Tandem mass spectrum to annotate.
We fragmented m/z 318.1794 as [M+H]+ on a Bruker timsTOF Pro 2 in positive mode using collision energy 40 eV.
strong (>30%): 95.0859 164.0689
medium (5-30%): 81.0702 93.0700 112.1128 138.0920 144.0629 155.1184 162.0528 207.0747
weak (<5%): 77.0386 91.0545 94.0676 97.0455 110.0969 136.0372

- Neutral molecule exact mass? 317.1715
- Major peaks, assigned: 164.0689 C7H9F3N+, 112.1128 C7H14N+, 95.0859 C7H11+
- Deduce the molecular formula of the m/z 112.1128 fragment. C7H14N+
- Neutral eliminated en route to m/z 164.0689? C8H14N2O
- Predicted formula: C15H22F3N3O
- Predicted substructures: secondary amine; urea; piperidine; pyrrolidine; trifluoromethyl
- Enter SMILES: O=C(NCC12CNCC1(C(F)(F)F)C2)N1CC2(CCCC2)C1
